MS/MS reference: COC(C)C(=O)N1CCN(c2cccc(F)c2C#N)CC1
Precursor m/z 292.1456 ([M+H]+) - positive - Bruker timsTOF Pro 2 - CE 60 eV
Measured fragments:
mz: [135.047,136.056,146.041,147.036,148.056,149.052,163.067,189.082]
intensity: [0.39,0.33,0.37,1.00,0.35,0.32,0.71,0.38]
ion: ["C8H6FN+","C8H7FN+","C9H5FN+","C8H4FN2+","C9H7FN+","C8H6FN2+","C9H8FN2+","C11H10FN2+"]
Ion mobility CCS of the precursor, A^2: 163.2
